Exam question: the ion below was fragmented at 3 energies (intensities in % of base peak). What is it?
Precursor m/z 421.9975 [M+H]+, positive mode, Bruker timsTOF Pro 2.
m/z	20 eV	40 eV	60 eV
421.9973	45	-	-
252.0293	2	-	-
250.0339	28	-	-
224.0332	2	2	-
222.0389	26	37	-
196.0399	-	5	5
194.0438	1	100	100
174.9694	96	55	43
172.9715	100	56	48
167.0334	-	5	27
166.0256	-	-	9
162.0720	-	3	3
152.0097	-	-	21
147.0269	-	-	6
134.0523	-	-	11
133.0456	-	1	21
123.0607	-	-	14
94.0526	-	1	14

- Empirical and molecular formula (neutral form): C17H13BrFN3O2S
- Any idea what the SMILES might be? Cc1sc(=O)n(CC(=O)Nc2ccncc2Br)c1-c1ccc(F)cc1
- Which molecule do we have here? N-(3-bromopyridin-4-yl)-2-[4-(4-fluorophenyl)-5-methyl-2-oxo-2,3-dihydro-1,3-thiazol-3-yl]acetamide
